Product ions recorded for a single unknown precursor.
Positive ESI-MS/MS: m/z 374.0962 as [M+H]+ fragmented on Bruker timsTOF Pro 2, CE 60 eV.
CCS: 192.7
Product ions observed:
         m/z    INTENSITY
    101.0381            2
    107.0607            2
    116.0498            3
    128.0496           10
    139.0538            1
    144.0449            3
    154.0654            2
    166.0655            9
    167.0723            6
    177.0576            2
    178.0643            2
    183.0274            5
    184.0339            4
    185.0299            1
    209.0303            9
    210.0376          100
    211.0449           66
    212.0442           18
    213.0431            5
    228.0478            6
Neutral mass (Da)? 373.0885. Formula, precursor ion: C21H16N3O2S+. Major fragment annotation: 211.0449 C13H9NS+; 210.0376 C13H8NS+; 128.0496 C9H6N+. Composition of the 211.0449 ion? C13H9NS+. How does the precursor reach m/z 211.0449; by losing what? C8H7N2O2. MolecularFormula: C21H15N3O2S. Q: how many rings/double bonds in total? 16. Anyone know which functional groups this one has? amide, benzene ring, pyridine, thiophene. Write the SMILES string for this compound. NC(=O)c1ccc(NC(=O)c2cc(-c3cccs3)nc3ccccc23)cc1.
